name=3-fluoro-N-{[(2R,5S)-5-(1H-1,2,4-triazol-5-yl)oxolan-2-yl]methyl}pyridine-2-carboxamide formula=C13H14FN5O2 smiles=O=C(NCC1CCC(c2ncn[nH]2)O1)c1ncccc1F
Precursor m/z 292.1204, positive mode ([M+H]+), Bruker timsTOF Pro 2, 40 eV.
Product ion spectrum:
# m/z,интенсивность,отнесение
80.0500,6,C5H6N+
92.0504,10,
96.0250,81,C5H3FN+
96.0564,8,
98.0358,40,
107.0613,12,
108.0565,37,
110.0722,6,
120.0561,6,C6H6N3+
122.0720,9,
124.0200,71,C6H3FNO+
124.0874,12,C6H10N3+
134.0719,100,
141.0467,8,C6H6FN2O+
152.0823,26,C7H10N3O+
177.0782,8,
Ion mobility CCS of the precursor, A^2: 162.9
